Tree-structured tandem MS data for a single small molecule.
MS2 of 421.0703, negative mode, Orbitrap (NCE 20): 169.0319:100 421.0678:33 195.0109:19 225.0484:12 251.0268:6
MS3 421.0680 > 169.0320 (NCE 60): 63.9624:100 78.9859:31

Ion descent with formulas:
C18H22BrN4OS- -(C12H15BrN)-> C6H7N3OS-
{"adduct": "[M-H]-", "formula": "C18H23BrN4OS", "smiles": "CCn1c(SCC(=O)Nc2ccc(Br)cc2)nnc1C1CCCCC1"}
